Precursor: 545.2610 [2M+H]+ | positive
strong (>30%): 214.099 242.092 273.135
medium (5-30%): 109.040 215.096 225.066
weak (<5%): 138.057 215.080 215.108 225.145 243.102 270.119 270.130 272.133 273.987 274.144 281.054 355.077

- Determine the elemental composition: C14H16N4O2
- Molecular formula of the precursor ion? C28H33N8O4+
- Any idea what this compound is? 1-methyl-N-{4-[(methylcarbamoyl)methyl]phenyl}-1H-pyrazole-4-carboxamide
- Proposed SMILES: CNC(=O)Cc1ccc(NC(=O)c2cnn(C)c2)cc1
- Instrument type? Bruker timsTOF Pro 2
- Collision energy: 40 eV
- CCS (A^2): 224.4
